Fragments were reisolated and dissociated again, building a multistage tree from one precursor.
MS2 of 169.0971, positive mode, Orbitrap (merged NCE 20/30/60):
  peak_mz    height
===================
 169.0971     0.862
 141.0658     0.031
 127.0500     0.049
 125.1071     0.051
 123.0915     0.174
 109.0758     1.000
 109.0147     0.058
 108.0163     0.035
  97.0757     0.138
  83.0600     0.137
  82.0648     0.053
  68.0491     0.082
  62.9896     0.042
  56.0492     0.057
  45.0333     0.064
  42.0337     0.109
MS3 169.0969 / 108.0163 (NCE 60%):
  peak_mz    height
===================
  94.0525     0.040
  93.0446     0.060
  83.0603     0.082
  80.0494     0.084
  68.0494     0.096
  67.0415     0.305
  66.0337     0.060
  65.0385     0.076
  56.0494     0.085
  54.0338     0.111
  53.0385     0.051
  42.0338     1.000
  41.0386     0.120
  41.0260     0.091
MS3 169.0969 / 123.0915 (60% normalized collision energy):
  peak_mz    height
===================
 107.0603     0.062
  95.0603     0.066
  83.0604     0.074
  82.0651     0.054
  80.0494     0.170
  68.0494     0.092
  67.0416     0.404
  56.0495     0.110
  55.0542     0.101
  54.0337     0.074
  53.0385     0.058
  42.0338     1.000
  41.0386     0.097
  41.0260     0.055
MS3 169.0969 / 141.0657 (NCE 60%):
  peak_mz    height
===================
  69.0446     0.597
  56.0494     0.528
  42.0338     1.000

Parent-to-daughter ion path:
C8H13N2O2+, minus CH2O2 gives C7H11N2+
C8H13N2O2+, minus C2H4 gives C6H9N2O2+
What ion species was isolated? [M+H]+. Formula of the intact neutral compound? C8H12N2O2. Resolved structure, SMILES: CC(CC(=O)O)c1cnn(C)c1.
